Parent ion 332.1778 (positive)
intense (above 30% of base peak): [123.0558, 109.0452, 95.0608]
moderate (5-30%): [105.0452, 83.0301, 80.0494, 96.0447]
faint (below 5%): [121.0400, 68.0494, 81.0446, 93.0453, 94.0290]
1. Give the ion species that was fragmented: [M+H]+
2. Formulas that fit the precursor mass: C18H22FN3O2 (+2.8 ppm), C10H26FN5O4S (+4.7 ppm), C15H26FN3O2S (-7.4 ppm), C13H20F3N7 (-8.2 ppm), C11H27FN3O5P (+9.9 ppm); 37 CHNOPSFCl formulas within 10 ppm
3. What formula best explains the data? C18H22FN3O2
4. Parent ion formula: C18H23FN3O2+
5. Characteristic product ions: 109.0452 = fluorobenzyl
6. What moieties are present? amide; benzene ring; aryl fluoride
7. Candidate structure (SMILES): Cc1ccc(=O)n(CC(=O)NC(Cc2ccc(F)cc2)C(C)C)n1
8. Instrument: Bruker timsTOF Pro 2
9. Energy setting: 60 eV
10. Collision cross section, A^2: 170.3
